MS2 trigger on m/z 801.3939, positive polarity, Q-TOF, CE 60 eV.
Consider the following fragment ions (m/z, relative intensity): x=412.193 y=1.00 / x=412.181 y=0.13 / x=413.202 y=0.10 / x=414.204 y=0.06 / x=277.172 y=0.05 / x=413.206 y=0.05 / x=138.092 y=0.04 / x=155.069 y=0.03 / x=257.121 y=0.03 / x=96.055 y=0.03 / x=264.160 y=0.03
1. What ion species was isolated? [2M+Na]+
2. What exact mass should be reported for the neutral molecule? 389.2027
3. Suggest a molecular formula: C20H25F2N5O
4. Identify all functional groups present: amide; tertiary amine; benzene ring; piperazine; aryl fluoride
5. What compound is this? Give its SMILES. CCC(c1ccc(F)cc1F)N1CCN(c2ccc(C(=O)N(C)C)nn2)CC1
6. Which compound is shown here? 6-{4-[1-(2,4-difluorophenyl)propyl]piperazin-1-yl}-N,N-dimethylpyridazine-3-carboxamide
